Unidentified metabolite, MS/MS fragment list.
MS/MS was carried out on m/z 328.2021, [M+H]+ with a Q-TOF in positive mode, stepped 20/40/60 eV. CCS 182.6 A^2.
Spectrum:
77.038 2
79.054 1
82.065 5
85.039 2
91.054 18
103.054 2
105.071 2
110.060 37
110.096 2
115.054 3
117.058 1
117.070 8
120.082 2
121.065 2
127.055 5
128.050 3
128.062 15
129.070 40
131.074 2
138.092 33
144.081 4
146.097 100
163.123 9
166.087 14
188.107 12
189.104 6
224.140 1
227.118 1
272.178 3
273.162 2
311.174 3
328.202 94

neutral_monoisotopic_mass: 327.1947. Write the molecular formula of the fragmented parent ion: C19H26N3O2+. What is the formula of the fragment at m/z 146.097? C10H12N+. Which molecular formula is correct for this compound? C19H25N3O2. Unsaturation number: 9. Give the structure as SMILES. CCc1noc(CC)c1CC(=O)N1CC(N)C(c2ccccc2)C1.
